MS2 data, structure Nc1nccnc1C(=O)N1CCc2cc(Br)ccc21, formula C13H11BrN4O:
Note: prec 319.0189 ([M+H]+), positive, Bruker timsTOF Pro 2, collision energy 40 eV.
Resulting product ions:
large (> 30 %): 94.0406
medium (5–30 %): 67.0302, 96.0560, 122.0355, 197.9918
small (≤ 5 %): 69.0457, 117.0570, 196.9840
Collision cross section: 168.6
